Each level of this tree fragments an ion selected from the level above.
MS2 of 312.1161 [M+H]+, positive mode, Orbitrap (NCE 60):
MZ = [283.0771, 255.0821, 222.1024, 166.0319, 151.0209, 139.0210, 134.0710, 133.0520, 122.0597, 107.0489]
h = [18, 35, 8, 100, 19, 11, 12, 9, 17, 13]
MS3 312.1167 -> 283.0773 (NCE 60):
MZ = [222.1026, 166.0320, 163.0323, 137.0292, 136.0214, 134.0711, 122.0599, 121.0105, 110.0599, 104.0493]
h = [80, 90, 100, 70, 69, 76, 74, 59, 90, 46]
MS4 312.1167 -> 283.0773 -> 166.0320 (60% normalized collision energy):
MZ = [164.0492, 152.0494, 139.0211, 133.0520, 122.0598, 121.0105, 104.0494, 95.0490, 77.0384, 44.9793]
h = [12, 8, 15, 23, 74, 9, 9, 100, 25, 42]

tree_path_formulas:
C17H18N3OS+ -(C2H5)-> C15H13N3OS+
Q: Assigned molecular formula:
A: C17H17N3OS
Q: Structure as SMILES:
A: CCOc1ccc(-c2csc(Nc3cc(C)ccn3)n2)cc1
